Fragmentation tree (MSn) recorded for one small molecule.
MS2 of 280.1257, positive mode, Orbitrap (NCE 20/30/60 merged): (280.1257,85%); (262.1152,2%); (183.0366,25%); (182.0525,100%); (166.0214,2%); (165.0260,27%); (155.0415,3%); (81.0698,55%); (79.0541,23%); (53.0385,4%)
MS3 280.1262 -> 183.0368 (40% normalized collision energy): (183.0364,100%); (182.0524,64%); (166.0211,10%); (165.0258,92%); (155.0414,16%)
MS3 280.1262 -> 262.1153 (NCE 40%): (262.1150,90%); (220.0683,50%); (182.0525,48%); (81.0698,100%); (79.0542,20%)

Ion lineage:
C14H16F2N3O+ -(H2O)-> C14H14F2N3+
Precursor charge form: [M+H]+. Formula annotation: C14H15F2N3O. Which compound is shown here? (1r,4r)-4-[(6,7-difluoroquinoxalin-2-yl)amino]cyclohexan-1-ol. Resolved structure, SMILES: OC1CCC(Nc2cnc3cc(F)c(F)cc3n2)CC1.
